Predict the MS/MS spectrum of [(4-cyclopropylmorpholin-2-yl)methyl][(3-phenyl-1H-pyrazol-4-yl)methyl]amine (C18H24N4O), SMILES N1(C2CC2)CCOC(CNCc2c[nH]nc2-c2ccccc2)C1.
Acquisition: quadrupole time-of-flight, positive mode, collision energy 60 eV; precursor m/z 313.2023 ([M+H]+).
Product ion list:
**medium** 77.0383 [C6H5+], 85.0520, 86.0597 [C4H8NO+], 98.0970 [C6H12N+], 114.0926 [C6H12NO+], 116.0498, 117.0576, 128.0498 [C9H6N+], 128.0623, 128.1074 [C7H14NO+], 142.0535 [C9H6N2+], 156.0688 [C10H8N2+]
**strong** 103.0545, 130.0656, 140.0497 [C10H6N+], 157.0762 [C10H9N2+]
